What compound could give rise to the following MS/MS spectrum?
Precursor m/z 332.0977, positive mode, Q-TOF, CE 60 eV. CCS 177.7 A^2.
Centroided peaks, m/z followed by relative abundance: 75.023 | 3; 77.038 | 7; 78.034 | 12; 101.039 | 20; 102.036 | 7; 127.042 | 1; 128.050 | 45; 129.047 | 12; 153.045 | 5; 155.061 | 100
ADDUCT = [M+H]+
FORMULA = C18H13N5S
SMILES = N#Cc1c(CSc2nnc(-c3ccccc3)[nH]2)cn2ccccc12
